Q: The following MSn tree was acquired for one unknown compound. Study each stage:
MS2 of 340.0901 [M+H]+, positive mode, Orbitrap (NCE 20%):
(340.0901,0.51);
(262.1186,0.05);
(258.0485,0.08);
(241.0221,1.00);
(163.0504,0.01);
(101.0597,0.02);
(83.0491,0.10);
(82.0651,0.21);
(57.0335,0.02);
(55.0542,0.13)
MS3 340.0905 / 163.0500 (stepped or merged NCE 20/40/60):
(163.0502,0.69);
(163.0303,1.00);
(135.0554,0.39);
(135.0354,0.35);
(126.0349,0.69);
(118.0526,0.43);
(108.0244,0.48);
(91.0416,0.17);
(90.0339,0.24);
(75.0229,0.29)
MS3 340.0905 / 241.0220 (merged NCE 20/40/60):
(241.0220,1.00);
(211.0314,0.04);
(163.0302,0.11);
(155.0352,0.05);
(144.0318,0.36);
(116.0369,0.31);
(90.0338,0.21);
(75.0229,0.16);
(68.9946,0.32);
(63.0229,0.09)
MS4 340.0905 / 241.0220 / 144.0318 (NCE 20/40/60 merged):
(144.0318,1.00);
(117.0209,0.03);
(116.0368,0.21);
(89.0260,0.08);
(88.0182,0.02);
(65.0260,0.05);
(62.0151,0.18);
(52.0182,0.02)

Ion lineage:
C15H13F3N3O3+, minus C5H9NO gives C10H4F3N2O2+, minus C2F3O gives C8H4N2O+
1. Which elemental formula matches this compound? C15H12F3N3O3
2. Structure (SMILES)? O=C(c1cccc(-c2noc(C(F)(F)F)n2)c1)N1C2COCC1C2
